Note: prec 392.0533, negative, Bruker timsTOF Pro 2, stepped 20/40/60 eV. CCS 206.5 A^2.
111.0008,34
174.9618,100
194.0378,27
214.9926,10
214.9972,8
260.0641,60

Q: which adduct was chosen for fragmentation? [M-H]-. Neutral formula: C19H17ClFNO3S. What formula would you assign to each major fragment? 174.9618 C6H4ClO2S-; 111.0008 C6H4Cl-. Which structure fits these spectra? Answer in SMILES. O=C(NC1CC1c1ccc(F)cc1)C1(S(=O)(=O)c2ccc(Cl)cc2)CC1.
